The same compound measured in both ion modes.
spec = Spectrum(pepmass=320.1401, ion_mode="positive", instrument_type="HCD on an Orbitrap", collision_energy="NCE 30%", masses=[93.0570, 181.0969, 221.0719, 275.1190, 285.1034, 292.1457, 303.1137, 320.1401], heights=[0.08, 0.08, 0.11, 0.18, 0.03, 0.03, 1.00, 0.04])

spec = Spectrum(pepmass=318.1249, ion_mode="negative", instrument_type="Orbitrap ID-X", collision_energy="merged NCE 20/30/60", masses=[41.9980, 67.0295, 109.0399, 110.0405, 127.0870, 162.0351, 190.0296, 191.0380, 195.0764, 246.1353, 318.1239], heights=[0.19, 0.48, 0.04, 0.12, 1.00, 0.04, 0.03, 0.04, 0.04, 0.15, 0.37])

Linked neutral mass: 319.1328 from 320.1401 as [M+H]+, 319.1322 from 318.1249 as [M-H]-
Question: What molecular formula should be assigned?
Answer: C16H18FN3O3
Question: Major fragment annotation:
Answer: from the [M+H]+ precursor, 303.1137 C16H16FN2O3+; 275.1190 C15H16FN2O2+; 221.0719 C11H10FN2O2+; 181.0969 C9H13N2O2+; 93.0570 C6H7N+
Question: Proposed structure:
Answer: NC(=O)C1CCN(C2CC(=O)N(c3cccc(F)c3)C2=O)CC1
Question: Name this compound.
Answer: 1-[1-(3-fluorophenyl)-2,5-dioxopyrrolidin-3-yl]piperidine-4-carboxamide
